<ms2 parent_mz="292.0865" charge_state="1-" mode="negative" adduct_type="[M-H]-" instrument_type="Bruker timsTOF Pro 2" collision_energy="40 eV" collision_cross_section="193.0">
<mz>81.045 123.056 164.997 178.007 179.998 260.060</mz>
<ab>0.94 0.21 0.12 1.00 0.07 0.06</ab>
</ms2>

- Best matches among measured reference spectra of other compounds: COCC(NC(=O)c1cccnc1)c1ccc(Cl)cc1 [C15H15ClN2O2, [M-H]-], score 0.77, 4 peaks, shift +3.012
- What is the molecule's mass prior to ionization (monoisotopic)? 293.0931
- Which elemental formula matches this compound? C14H16ClN3O2
- What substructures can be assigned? amide, methoxy, benzene ring, pyrazole, aryl chloride
- Predicted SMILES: n1(C)nccc1C(=O)NC(COC)c1ccc(Cl)cc1
